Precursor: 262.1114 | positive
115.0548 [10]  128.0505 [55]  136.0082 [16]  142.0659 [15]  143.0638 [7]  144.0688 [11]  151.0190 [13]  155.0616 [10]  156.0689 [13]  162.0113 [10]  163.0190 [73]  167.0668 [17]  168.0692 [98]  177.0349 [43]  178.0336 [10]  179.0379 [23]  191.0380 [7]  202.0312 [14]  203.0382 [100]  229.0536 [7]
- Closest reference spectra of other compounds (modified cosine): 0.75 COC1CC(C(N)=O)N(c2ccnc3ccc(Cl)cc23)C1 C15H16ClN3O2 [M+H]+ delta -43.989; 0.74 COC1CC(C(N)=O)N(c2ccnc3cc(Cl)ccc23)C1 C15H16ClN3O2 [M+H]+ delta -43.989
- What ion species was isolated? [M+H]+
- MolecularFormula: C14H16ClN3
- Key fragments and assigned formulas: 203.0382 C11H8ClN2+, 202.0312 C11H7ClN2+, 179.0379 C9H8ClN2+, 163.0190 C9H6ClN+, 156.0689 C10H8N2+, 144.0688 C9H8N2+, 142.0659 C10H8N+, 128.0505 C9H6N+
- Functional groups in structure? primary amine; benzene ring; pyridine; aryl chloride
- Structure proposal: NC(CNc1ccnc2cc(Cl)ccc12)C1CC1
- Which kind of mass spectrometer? Bruker timsTOF Pro 2
- Energy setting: 60 eV
- CCS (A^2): 161.0
